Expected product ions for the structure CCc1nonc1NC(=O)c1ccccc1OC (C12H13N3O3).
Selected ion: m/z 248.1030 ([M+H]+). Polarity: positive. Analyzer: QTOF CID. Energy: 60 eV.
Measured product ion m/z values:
mz,Intensity [%],Annotation
77.0391,99.7,C6H5+
79.0544,2.8,C6H7+
92.0262,100.0,C4H2N3+
105.0339,5.0,C7H5O+
120.0211,7.9,C5H2N3O+
135.0449,27.2,C8H7O2+
CCS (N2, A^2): 149.3
